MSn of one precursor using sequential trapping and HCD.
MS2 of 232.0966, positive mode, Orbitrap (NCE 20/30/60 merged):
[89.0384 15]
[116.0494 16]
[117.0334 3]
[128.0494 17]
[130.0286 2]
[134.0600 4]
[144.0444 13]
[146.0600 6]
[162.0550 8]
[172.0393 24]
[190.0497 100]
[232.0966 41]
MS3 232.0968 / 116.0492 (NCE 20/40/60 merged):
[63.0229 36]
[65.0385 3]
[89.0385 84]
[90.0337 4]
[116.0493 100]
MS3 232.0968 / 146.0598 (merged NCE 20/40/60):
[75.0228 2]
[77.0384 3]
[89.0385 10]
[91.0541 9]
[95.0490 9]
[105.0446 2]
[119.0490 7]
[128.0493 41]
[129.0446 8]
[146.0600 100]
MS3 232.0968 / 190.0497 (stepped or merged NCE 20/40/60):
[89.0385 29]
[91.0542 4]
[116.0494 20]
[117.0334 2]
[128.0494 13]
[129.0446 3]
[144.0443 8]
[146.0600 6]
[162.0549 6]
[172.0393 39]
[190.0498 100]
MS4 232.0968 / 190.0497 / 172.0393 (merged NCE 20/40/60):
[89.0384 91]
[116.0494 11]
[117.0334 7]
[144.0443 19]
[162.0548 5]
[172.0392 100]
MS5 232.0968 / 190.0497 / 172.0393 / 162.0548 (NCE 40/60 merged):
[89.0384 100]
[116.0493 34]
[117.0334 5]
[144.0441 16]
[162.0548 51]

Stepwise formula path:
C13H14NO3+, minus C5H8O3 gives C8H6N+
C13H14NO3+, minus C4H6O2 gives C9H8NO+
C13H14NO3+, minus C3H6 gives C10H8NO3+, minus H2O gives C10H6NO2+
What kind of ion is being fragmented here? [M+H]+
Which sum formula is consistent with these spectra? C13H13NO3
Structure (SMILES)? C(C)(C)n1cc(C(=O)O)c2ccccc2c1=O
